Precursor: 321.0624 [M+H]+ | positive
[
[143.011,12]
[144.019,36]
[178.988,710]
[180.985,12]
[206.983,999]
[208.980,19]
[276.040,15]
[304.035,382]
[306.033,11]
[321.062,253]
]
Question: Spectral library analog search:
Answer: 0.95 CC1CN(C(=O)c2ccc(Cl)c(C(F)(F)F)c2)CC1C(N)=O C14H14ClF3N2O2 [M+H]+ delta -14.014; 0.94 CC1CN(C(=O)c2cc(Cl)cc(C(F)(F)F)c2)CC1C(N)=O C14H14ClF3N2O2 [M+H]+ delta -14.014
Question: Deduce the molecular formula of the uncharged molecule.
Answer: C13H12ClF3N2O2
Question: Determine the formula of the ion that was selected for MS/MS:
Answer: C13H13ClF3N2O2+
Question: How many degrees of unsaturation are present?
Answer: 7
Question: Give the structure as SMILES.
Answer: NC(=O)C1CCN(C(=O)c2cc(Cl)cc(C(F)(F)F)c2)C1
Question: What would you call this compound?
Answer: 1-[3-chloro-5-(trifluoromethyl)benzoyl]pyrrolidine-3-carboxamide
Question: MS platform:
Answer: Bruker timsTOF Pro 2
Question: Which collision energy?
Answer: stepped 20/40/60 eV
Question: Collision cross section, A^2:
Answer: 168.6
